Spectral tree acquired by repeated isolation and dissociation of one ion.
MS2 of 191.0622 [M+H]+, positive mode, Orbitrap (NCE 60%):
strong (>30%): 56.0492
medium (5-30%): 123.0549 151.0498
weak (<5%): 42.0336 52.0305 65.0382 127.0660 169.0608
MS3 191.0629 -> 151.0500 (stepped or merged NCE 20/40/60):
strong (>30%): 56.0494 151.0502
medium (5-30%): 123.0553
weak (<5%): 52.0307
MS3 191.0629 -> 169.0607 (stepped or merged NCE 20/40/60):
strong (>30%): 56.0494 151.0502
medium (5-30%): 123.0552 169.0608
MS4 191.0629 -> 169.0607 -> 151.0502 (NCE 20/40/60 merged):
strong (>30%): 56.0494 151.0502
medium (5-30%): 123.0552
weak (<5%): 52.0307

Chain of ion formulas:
C7H9F2N2O2+ -(F2H2)-> C7H7N2O2+
Which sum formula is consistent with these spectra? C7H8F2N2O2. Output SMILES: Cc1c(C(=O)O)c(C(F)F)nn1C.
